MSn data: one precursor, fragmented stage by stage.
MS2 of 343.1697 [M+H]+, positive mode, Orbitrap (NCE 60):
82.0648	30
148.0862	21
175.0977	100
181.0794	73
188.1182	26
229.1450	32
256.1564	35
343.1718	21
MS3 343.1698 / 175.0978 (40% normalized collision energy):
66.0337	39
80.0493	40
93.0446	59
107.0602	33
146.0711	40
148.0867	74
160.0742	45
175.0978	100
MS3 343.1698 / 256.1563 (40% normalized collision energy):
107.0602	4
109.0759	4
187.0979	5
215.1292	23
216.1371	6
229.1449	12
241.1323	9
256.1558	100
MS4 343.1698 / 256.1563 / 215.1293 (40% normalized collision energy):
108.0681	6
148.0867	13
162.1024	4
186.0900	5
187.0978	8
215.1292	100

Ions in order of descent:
C17H23N6S+, minus C8H12N2S gives C9H11N4+
What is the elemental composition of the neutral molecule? C17H22N6S. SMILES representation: CCc1nnc(C2CCN(c3cc(C)nc4cc(C)nn34)CC2)s1.
